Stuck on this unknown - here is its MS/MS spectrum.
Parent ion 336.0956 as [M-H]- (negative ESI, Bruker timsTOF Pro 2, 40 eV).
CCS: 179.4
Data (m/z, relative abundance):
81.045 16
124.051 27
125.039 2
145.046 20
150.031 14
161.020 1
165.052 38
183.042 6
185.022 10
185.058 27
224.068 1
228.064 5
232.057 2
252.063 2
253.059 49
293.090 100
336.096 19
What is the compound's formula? C16H14F3N3O2
Structure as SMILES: Cc1cc(NC(=O)C2(c3ccc(C(F)(F)F)cc3)CC2)nc(=O)[nH]1
